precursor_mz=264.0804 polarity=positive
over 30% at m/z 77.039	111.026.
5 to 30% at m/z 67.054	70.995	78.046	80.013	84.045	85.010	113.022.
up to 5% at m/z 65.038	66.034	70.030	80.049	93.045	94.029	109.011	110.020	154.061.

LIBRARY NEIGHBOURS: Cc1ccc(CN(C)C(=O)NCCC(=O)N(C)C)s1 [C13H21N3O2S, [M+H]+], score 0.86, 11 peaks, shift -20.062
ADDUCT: [M+H]+
FORMULA: C12H13N3O2S
FRAGMENTS: 154.061 C6H8N3O2+; 111.026 C6H7S+; 93.045 C5H5N2+; 85.010 C4H5S+; 80.013 C4H2NO+
SMILES: Cc1ccsc1CNC(=O)c1ccc(=O)n(C)n1
INSTRUMENT: Bruker timsTOF Pro 2
COLLISION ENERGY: 60 eV
CCS: 167.4
